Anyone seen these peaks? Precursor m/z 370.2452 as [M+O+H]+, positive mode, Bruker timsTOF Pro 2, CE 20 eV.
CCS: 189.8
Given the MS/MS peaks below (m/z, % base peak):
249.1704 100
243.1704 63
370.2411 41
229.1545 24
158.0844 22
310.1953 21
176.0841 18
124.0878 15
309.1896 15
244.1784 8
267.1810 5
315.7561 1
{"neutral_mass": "353.2427", "precursor_ion": "C17H32N5O4+", "fragments": "309.1896 C15H25N4O3+; 249.1704 C13H21N4O+; 243.1704 C12H23N2O3+; 229.1545 C11H21N2O3+; 124.0878 C6H10N3+", "formula": "C17H31N5O3", "rdbe": "5", "groups": "amide; tertiary amine; morpholine", "smiles": "CCn1c(C)nnc1CN1CC(COCC(=O)N(C)C)OC(C)(C)C1"}
